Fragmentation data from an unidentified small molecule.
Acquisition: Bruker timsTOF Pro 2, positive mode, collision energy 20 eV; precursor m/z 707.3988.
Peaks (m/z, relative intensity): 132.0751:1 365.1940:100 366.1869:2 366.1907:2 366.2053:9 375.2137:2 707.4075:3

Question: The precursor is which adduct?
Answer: [2M+Na]+
Question: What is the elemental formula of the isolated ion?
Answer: C38H52N8NaO4+
Question: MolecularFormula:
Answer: C19H26N4O2
Question: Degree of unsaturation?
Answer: 9
Question: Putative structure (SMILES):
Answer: CCOC1CCCN(C(=O)c2cnc3c(cnn3C3CCCC3)c2)C1
Question: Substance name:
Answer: 1-{1-cyclopentyl-1H-pyrazolo[3,4-b]pyridine-5-carbonyl}-3-ethoxypiperidine
